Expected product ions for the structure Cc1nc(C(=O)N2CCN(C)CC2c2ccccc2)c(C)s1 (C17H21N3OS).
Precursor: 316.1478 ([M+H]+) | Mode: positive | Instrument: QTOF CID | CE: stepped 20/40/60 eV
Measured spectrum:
183.0595 100 C8H11N2OS+
139.0329 45 C6H7N2S+
140.0167 32 C6H6NOS+
197.0750 11 C9H13N2OS+
316.1488 9 C17H22N3OS+
98.0066 8 C4H4NS+
98.9904 5
70.9957 3
CCS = 177.5
